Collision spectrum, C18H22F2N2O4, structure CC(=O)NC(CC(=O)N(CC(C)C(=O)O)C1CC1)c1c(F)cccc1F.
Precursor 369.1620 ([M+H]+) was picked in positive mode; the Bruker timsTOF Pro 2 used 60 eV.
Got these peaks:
119.0298 130
139.0365 340
142.0473 999
167.0315 218
Collision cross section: 181.7
